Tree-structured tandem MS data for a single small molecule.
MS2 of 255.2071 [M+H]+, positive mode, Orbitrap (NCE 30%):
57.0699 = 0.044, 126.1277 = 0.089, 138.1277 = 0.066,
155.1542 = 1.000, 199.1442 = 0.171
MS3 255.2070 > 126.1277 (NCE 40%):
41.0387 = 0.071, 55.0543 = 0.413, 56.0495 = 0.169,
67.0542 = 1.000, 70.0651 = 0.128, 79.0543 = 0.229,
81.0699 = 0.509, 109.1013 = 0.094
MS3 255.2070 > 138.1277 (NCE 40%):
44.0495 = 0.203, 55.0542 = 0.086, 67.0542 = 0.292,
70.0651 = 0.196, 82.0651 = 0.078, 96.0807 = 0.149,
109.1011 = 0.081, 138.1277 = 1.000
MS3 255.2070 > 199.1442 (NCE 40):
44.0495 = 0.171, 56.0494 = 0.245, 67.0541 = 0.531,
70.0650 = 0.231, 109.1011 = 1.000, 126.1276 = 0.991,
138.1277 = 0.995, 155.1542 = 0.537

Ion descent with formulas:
C14H27N2O2+ -(C6H11NO2)-> C8H16N+
C14H27N2O2+ -(C5H11NO2)-> C9H16N+
C14H27N2O2+ -(C4H8)-> C10H19N2O2+
Q: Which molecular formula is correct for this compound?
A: C14H26N2O2
Q: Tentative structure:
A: N1(C(=O)OC(C)(C)C)CCCC2(CCNCC2)C1
